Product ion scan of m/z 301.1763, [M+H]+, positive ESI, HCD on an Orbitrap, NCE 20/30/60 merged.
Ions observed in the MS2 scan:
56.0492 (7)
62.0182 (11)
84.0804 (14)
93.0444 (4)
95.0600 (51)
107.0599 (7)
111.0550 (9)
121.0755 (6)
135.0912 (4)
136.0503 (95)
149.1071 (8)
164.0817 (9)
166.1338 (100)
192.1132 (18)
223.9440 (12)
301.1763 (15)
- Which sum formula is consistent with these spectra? C15H20N6O
- What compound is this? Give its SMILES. Cc1nccc(NC(=O)N2CCC(c3cnn(C)c3)CC2)n1
